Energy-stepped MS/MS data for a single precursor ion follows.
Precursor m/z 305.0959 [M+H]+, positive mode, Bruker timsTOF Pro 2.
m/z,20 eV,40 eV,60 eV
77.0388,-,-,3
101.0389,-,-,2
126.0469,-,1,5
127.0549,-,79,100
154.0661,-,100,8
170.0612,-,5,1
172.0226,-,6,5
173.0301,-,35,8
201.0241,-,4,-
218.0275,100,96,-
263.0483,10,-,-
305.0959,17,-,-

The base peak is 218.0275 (C11H8NO2S+) when the collision energy is low and 127.0549 (C10H7+) when it is high.
Question: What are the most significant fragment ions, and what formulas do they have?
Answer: 263.0483 C12H11N2O3S+, 218.0275 C11H8NO2S+, 173.0301 C10H7NS+, 154.0661 C11H8N+, 127.0549 C10H7+
Question: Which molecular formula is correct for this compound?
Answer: C15H16N2O3S
Question: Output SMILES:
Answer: CC(C)NC(=O)CN1c2cccc3cccc(c23)S1(=O)=O
